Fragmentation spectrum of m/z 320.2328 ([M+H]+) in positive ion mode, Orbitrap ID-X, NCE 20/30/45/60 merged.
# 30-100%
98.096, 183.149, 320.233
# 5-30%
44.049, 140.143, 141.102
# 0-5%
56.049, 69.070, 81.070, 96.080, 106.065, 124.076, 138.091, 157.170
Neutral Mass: 319.2260
Precursor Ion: C18H30N3O2+
Formula: C18H29N3O2
Groups: tertiary amine; urea; benzene ring; piperidine
Smiles: c1ccccc1OCCNC(=O)NCC1CCN(C(C)C)CC1
